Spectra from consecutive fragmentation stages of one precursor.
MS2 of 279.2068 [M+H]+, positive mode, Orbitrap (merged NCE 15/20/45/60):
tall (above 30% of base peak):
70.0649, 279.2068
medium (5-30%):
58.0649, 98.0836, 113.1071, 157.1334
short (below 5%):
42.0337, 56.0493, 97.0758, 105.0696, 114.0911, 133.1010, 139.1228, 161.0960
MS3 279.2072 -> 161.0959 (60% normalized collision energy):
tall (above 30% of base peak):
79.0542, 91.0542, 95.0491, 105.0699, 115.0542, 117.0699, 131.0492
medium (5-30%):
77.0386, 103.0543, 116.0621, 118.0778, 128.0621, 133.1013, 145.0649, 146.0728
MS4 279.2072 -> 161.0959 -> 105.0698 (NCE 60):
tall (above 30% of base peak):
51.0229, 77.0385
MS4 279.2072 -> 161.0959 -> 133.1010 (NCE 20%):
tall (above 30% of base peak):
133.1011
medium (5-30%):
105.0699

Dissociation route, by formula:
C16H27N2O2+ -(C5H14N2O)-> C11H13O+ -(C3H4O)-> C8H9+
C16H27N2O2+ -(C5H14N2O)-> C11H13O+ -(CO)-> C10H13+
Which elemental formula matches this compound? C16H26N2O2. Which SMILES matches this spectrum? Cc1cccc(OCC(O)CN2CCN(C)CC2)c1C.
